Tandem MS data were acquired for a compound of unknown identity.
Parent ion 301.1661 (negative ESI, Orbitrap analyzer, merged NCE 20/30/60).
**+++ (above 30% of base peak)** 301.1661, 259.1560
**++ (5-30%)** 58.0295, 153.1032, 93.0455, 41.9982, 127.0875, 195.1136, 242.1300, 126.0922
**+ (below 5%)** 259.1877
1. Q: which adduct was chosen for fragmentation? [M-H]-
2. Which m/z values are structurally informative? 41.9982 = cyanate
3. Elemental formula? C16H22N4O2
4. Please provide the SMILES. C(=O)(NC1CN(c2ccccn2)C1)C1CCN(C(C)=O)CC1
5. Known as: 1-acetyl-N-[1-(pyridin-2-yl)azetidin-3-yl]piperidine-4-carboxamide
